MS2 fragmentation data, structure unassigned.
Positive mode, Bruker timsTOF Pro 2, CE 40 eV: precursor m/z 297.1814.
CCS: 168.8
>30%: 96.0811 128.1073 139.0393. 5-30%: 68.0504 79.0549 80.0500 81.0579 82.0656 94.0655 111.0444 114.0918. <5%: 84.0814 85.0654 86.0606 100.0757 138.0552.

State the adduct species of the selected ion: [M+H]+. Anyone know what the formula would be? C15H24N2O4. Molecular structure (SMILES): COCc1ccc(C(=O)N(C)CC2CC(OC)CN2C)o1.
